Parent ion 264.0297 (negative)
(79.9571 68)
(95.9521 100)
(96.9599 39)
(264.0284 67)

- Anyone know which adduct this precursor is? [M-H]-
- Proposed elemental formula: C7H11N3O6S
- What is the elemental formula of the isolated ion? C7H10N3O6S-
- What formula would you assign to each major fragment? 96.9599 HO4S-; 95.9521 O4S-; 79.9571 O3S-
- Predicted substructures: amide, urea, piperidine
- Can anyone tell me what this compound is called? Avibactam
- Compound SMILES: NC(=O)C1CCC2CN1C(=O)N2OS(=O)(=O)O
- Which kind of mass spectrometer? Orbitrap ID-X, MSn scans merged into one pseudo-MS2
- Which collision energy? NCE 20/30/40/60 merged
